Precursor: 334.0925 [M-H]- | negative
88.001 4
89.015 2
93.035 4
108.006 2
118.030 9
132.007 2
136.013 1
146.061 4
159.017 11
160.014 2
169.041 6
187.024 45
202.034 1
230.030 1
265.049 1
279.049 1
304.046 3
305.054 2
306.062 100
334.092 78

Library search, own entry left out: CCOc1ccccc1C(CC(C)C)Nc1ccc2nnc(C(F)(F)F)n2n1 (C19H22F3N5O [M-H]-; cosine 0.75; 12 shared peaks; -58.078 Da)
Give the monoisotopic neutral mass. 335.0994
Which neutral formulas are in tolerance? C15H12F3N5O (+1.1 ppm), C8H22ClN5O5S (-9.7 ppm), C13H22Cl2F3NO (-9.8 ppm); 74 CHNOPSFCl formulas within 10 ppm
Formula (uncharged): C15H12F3N5O
Main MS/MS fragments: 306.062 C13H7F3N5O-, 187.024 C6H2F3N4-, 146.061 C9H8NO-, 118.030 C7H4NO-, 93.035 C6H5O-
Structure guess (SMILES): FC(F)(F)c1nnc2ccc(NC3CCOc4ccccc43)nn12
What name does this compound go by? N-(3,4-dihydro-2H-1-benzopyran-4-yl)-3-(trifluoromethyl)-[1,2,4]triazolo[4,3-b]pyridazin-6-amine
Instrument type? Bruker timsTOF Pro 2
CE: 20/40/60 eV combined
Collision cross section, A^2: 170.3
